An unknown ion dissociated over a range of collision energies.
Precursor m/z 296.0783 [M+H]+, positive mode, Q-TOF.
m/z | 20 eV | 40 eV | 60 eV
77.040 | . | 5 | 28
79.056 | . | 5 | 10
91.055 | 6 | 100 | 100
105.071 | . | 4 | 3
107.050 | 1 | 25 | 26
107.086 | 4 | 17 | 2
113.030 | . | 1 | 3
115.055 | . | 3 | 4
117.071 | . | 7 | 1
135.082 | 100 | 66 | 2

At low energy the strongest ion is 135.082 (C9H11O+), but at high energy 91.055 (C7H7+) outgrows it.
FORMULA	C14H17NO2S2
SMILES	CCOc1ccccc1CS(=O)Cc1csc(C)n1
